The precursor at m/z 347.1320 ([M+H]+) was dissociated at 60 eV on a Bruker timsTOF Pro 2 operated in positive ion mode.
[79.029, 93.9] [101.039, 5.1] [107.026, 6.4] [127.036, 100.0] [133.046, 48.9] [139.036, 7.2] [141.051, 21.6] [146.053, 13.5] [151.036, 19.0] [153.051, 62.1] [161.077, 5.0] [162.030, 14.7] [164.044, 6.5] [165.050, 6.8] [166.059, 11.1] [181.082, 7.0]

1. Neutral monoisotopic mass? 346.1241
2. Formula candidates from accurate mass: C17H16F2N4O2 (+1.7 ppm), C16H21ClF2N2O2 (-3.6 ppm), C13H22ClF3N2O3 (-6.9 ppm); 81 CHNOPSFCl formulas within 10 ppm
3. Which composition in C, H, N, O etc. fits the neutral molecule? C17H16F2N4O2
4. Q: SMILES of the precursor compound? NC(=O)c1nccnc1C(=O)N1CCC(c2ccc(F)c(F)c2)CC1
